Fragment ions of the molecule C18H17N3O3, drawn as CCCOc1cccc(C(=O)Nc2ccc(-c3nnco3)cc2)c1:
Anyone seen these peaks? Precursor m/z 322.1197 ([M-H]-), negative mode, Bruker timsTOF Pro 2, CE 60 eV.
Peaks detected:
92.027:999 117.046:31[C7H5N2-] 143.026:51[C8H3N2O-] 158.035:33[C8H4N3O-] 207.056:34 235.051:132 236.058:79
CCS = 185.4
